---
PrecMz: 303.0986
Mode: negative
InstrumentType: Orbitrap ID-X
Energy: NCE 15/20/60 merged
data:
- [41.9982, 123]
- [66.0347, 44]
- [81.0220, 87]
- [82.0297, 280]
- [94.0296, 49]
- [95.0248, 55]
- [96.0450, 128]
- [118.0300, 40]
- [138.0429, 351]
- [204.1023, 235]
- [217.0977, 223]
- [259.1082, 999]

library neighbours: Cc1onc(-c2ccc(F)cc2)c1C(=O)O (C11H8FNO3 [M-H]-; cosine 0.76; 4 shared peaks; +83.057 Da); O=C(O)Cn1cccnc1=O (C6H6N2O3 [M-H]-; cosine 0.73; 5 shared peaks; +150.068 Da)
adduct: [M-H]-
candidate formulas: C15H16N2O5 (-0.1 ppm), C12H20ClF3O3 (+1.9 ppm), C11H20F3O4P (+2.5 ppm); 23 CHNOPSFCl formulas within 5 ppm
formula: C15H16N2O5
fragments: 259.1082 C14H15N2O3-; 217.0977 C12H13N2O2-; 138.0429 C6H6N2O2-; 96.0450 C5H6NO-; 82.0297 C4H4NO-
smiles: COc1ccc(C(NC(=O)Cc2cc(C)on2)C(=O)O)cc1
